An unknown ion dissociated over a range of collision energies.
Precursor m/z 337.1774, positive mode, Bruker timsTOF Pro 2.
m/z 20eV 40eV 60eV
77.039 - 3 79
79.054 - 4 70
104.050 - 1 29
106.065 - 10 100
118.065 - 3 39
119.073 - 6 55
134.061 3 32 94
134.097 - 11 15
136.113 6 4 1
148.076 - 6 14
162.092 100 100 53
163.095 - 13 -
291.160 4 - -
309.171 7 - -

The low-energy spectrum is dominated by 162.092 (C10H12NO+), the high-energy spectrum by 106.065 (C7H8N+).
- The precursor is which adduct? [M+H]+
- Fragment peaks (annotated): 162.092 C10H12NO+, 148.076 C9H10NO+, 134.097 C9H12N+, 134.061 C8H8NO+, 119.073 C8H9N+, 118.065 C8H8N+, 106.065 C7H8N+, 104.050 C7H6N+
- Formula: C18H20N6O
- In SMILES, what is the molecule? CCN(C)c1ccc(C(=O)Nc2cc(-n3cnnn3)ccc2C)cc1
